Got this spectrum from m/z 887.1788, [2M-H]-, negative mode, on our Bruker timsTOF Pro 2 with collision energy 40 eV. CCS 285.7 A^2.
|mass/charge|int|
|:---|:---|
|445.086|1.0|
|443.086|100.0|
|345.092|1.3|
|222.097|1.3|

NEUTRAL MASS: 444.0926
FORMULA: C20H20N4O4S2
SMILES: CC(=O)NC(CC(=O)Nc1ccc(S(=O)(=O)Nc2nccs2)cc1)c1ccccc1
